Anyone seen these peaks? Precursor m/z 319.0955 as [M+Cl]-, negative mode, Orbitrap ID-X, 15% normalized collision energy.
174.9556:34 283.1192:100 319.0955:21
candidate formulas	C10H16F4N4O (+0.3 ppm), C12H22F2O3S (+1.1 ppm), C11H21FO7 (-3.6 ppm), C15H16N4O2 (-4.3 ppm); 13 CHNOPSFCl formulas within 5 ppm
formula	C15H16N4O2
fragments	283.1192 C15H15N4O2-
name	Nicaraven
smiles	CC(CNC(=O)c1cccnc1)NC(=O)c1cccnc1
